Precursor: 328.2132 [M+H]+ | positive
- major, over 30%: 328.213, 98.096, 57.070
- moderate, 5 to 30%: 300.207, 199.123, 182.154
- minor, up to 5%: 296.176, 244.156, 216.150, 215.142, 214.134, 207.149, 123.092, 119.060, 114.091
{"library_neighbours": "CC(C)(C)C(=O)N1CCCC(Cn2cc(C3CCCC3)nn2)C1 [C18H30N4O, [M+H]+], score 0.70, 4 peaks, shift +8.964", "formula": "C18H25N5O", "diagnostic_ions": "57.070 = butyl cation", "smiles": "CC(C)(C)C(=O)N1CCC(Cn2cc(-c3ccccn3)nn2)CC1", "instrument": "Orbitrap ID-X", "collision_energy": "NCE 20"}
